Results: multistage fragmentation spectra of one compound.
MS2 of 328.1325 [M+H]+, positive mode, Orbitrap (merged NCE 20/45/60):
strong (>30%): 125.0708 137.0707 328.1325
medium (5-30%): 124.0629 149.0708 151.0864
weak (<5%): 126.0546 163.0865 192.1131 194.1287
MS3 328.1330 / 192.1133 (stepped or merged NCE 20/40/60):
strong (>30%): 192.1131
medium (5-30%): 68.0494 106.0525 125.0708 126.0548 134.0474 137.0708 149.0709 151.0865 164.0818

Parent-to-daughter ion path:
C14H22N3O4S+, minus C4H8O3S gives C10H14N3O+
{"formula": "C14H21N3O4S", "smiles": "n1ccc(OC)cc1N1CCN(S(=O)(=O)C2CCOC2)CC1"}
